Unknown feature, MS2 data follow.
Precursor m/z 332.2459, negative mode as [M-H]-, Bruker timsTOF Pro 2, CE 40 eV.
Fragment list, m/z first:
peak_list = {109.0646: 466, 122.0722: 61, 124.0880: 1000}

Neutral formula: C18H31N5O. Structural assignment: CCc1cc(NC(=O)NC2CCN(CC3CCCC3)CC2)n(C)n1.
